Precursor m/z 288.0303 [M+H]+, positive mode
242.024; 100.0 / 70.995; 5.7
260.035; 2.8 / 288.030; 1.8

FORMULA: C12H8F3NO2S
PRECURSOR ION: C12H9F3NO2S+
FRAGMENTS: 242.024 C11H7F3NS+
RDBE: 8
SMILES: O=C(O)Cc1csc(-c2cccc(C(F)(F)F)c2)n1
INSTRUMENT: Orbitrap ID-X
COLLISION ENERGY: NCE 30%
